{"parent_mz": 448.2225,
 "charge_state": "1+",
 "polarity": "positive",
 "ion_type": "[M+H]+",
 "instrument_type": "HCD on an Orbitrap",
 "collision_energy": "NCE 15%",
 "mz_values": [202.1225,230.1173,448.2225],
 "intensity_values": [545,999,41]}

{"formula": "C26H29N3O4", "precursor_ion": "C26H30N3O4+", "name": "EiM08-03966", "smiles": "COC(=O)C(Cc1c[nH]c2ccccc12)NC(=O)C(CC(C)C)N1Cc2ccccc2C1=O"}
